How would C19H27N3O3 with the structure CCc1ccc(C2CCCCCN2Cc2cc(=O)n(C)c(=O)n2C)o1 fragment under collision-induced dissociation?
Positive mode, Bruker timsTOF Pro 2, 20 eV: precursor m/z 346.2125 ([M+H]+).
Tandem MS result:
- {109.0649, 28}
- {119.0860, 5}
- {121.1010, 4}
- {127.0873, 4}
- {153.0665, 3}
- {170.0927, 16}
- {177.1280, 100}
- {180.0774, 13}
- {182.0922, 4}
- {193.1461, 3}
- {274.1557, 3}
- {290.1870, 6}
- {346.2125, 39}
CCS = 183.4
